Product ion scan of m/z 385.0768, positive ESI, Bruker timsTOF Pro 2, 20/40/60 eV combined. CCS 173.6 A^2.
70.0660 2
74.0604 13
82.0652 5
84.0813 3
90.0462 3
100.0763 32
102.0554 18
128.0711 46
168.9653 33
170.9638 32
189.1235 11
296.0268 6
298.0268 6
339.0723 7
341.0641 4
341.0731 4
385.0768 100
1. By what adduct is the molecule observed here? [M+H]+
2. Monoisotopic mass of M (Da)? 384.0685
3. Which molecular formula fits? C16H21BrN2O4
4. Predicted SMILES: CN(CC(=O)O)CC1CN(C(=O)Cc2cccc(Br)c2)CCO1
